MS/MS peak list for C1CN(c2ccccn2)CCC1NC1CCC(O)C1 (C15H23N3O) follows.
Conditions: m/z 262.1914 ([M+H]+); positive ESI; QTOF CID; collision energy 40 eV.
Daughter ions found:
107.0607	100	C6H7N2+
133.0762	19	C8H9N2+
161.1077	19	C10H13N2+
78.0339	9	C5H4N+
146.0843	3	C9H10N2+
159.0922	2	C10H11N2+
